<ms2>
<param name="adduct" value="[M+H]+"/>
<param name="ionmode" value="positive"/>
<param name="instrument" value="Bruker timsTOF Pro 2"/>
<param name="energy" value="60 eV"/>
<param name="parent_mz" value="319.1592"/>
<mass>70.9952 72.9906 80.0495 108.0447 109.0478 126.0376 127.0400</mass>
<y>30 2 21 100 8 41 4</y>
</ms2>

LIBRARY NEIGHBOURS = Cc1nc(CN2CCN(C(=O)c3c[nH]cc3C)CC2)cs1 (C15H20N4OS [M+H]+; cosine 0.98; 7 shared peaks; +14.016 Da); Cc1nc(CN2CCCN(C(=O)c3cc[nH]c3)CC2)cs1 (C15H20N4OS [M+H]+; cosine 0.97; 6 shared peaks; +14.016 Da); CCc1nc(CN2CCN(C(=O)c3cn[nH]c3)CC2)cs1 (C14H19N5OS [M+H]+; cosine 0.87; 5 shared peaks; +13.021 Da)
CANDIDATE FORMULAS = C16H22N4OS (+1.5 ppm), C15H27ClN2OS (-4.2 ppm), C12H22N4O6 (-6.3 ppm), C9H19FN10S (+6.4 ppm), C9H23FN4O7 (-9.9 ppm); 33 CHNOPSFCl formulas within 10 ppm
FORMULA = C16H22N4OS
FRAGMENTS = 126.0376 C6H8NS+, 108.0447 C6H6NO+, 80.0495 C5H6N+
SMILES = CCc1nc(CN2CCN(C(=O)c3c[nH]cc3C)CC2)cs1
